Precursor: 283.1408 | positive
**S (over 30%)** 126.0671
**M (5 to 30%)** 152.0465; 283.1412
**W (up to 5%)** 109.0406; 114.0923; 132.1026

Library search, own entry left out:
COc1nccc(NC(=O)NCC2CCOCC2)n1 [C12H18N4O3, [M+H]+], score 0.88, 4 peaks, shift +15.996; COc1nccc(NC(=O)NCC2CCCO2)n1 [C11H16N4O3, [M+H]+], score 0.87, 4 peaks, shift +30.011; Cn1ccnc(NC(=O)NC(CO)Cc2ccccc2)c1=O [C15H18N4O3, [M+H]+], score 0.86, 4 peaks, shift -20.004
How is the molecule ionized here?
[M+H]+
Provide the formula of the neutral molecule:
C12H18N4O4
Structure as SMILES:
COc1nccc(NC(=O)NCC2(O)CCOCC2)n1
Instrument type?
Bruker timsTOF Pro 2
Which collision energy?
20 eV
CCS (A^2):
167.8
